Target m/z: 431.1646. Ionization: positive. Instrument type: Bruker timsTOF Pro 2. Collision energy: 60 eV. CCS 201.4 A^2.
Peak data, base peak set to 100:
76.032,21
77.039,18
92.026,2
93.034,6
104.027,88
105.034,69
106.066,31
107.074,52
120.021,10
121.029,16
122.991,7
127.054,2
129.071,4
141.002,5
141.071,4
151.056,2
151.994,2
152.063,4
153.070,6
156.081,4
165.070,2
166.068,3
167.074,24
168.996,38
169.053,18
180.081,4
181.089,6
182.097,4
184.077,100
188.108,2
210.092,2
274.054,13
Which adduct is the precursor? [M+H]+. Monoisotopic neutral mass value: 430.1562. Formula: C22H26N2O5S. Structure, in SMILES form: CCOC(=O)C1CCN(C(=O)c2cccc(S(=O)(=O)N(C)c3ccccc3)c2)CC1.
